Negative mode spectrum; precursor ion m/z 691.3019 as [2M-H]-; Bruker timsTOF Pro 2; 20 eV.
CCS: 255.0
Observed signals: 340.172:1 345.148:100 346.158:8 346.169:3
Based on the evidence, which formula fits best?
C19H18N6O
Calculated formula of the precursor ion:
C38H35N12O2-
